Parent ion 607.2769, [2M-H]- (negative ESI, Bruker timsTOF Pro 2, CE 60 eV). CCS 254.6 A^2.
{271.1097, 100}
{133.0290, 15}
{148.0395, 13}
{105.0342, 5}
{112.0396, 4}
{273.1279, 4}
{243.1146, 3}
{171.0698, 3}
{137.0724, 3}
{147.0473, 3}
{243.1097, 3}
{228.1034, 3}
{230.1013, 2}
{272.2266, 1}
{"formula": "C16H20N2O4", "precursor_ion": "C32H39N4O8-", "fragments": "271.1097 C15H15N2O3-; 243.1146 C14H15N2O2-; 148.0395 C8H6NO2-; 137.0724 C7H9N2O-; 133.0290 C8H5O2-; 105.0342 C7H5O-", "smiles": "COC(C(=O)N1C2CCC1CC(=O)NC2)c1ccc(O)cc1"}
